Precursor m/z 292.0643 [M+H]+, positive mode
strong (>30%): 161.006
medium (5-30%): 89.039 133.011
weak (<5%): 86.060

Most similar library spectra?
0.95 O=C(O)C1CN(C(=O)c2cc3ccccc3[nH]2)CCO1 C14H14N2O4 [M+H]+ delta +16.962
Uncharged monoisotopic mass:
291.0565
Which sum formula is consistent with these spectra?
C14H13NO4S
Structural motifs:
carboxylic acid; amide; benzene ring; morpholine; thiophene
SMILES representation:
O=C(O)C1COCCN1C(=O)c1cc2ccccc2s1
Instrument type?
Bruker timsTOF Pro 2
CE:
40 eV
Collision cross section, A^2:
163.7
